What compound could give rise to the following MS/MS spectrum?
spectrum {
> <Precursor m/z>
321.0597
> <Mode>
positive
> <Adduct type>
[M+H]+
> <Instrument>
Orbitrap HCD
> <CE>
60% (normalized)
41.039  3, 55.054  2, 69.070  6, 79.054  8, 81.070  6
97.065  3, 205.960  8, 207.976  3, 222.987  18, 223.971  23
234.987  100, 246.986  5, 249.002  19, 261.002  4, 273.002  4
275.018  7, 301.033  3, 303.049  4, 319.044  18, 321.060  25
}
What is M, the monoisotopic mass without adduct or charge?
320.0524
Proposed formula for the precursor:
C15H18BrN2O+
Main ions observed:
275.018 C13H12BrN2+; 249.002 C11H10BrN2+; 234.987 C10H8BrN2+; 222.987 C9H8BrN2+; 205.960 C9H5BrN+; 81.070 C6H9+; 79.054 C6H7+; 69.070 C5H9+
What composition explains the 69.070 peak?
C5H9+
Lost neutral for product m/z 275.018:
C2H6O
Formula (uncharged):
C15H17BrN2O
Unsaturation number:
8
Which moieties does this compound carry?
alcohol; aniline nitrogen; benzene ring; pyridine; piperidine; aryl bromide
Any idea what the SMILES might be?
OCC1CCN(c2ccc3ccc(Br)cc3n2)CC1
